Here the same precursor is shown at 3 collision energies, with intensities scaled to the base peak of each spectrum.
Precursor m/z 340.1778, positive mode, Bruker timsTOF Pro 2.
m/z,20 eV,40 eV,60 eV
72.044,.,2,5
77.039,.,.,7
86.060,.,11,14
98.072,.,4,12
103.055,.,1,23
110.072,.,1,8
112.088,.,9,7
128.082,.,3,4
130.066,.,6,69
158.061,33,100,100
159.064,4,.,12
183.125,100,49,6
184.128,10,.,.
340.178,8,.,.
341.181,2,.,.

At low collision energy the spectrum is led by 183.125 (C8H15N4O+); at high energy, 158.061 (C10H8NO+) takes over.
In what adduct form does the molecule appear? [M+H]+. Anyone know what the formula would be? C18H21N5O2. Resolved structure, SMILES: CCn1cnnc1C1CN(C(=O)c2c(C)[nH]c3ccccc23)CCO1. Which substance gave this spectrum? 3-[2-(4-ethyl-4H-1,2,4-triazol-3-yl)morpholine-4-carbonyl]-2-methyl-1H-indole.
